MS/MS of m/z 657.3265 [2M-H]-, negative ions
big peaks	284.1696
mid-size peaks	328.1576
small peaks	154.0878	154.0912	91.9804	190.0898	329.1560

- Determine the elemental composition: C16H27NO4S
- Structural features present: carboxylic acid, sulfonamide, pyrrolidine
- Please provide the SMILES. C1CCC2N(S(=O)(=O)CC3(C)CCCCC3)CCC12C(=O)O
- Give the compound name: rac-(3aR,6aS)-1-[(1-methylcyclohexyl)methanesulfonyl]-octahydrocyclopenta[b]pyrrole-3a-carboxylic acid
- Instrument: Bruker timsTOF Pro 2
- Energy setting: 60 eV
- Collision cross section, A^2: 245.8
